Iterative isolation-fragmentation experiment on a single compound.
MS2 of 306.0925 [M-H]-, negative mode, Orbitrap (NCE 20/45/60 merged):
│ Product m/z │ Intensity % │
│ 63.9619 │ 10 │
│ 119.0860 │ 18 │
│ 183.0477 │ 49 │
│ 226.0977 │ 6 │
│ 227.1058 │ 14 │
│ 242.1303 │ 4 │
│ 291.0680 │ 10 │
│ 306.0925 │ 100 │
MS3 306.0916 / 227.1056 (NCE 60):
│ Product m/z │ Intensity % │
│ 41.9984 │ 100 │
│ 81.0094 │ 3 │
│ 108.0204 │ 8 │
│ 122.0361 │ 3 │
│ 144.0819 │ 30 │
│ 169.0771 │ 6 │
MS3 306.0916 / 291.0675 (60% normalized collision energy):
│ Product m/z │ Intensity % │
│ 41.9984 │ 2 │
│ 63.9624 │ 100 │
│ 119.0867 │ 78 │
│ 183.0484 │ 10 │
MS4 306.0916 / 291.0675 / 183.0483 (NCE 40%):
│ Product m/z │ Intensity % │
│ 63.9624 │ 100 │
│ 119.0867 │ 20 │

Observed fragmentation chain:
C14H16N3O3S-, minus CH3 gives C13H13N3O3S-, minus C4H2N3O gives C9H11O2S-
Question: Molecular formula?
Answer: C14H17N3O3S
Question: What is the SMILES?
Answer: COc1ncc(NS(=O)(=O)c2c(C)cc(C)cc2C)cn1
